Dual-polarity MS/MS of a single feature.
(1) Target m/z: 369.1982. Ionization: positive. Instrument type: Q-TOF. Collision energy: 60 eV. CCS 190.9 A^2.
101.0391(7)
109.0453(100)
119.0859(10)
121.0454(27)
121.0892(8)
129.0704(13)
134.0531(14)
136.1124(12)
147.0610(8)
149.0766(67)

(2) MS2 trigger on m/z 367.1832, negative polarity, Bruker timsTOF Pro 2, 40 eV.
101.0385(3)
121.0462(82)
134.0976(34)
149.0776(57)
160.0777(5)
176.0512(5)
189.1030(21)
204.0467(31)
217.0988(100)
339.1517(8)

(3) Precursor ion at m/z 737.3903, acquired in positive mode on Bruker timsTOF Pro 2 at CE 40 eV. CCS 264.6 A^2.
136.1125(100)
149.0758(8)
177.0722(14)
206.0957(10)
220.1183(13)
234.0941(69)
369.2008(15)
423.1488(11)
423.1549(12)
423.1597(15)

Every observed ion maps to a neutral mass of 368.1909 from 369.1982 as [M+H]+; 368.1905 from 367.1832 as [M-H]-; 368.1915 from 737.3903 as [2M+H]+.
Q: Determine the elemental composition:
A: C22H25FN2O2
Q: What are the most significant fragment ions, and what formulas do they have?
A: from the [M+H]+ precursor, 149.0766 C10H10F+, 134.0531 C9H7F+, 129.0704 C10H9+, 121.0454 C8H6F+, 109.0453 C7H6F+
Q: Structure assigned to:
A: 2-{[1-(3-fluorophenyl)cyclobutyl]formamido}-N-(2,4,6-trimethylphenyl)acetamide
Q: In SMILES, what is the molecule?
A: c1(C)cc(C)cc(C)c1NC(=O)CNC(=O)C1(c2cccc(F)c2)CCC1
